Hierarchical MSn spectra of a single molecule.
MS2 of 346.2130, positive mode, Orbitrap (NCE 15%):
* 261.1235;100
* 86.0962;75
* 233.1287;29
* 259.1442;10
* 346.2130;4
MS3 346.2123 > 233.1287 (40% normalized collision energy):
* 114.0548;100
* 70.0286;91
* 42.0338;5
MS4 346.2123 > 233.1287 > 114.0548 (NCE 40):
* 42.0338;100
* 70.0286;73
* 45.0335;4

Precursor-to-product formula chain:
C19H28N3O3+ -(C6H11NO)-> C13H17N2O2+ -(C8H9N)-> C5H8NO2+
{"adduct": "[M+H]+", "formula": "C19H27N3O3", "smiles": "O=C(NC(Cc1ccccc1)C(=O)N1CCCCC1)N1CCOCC1"}
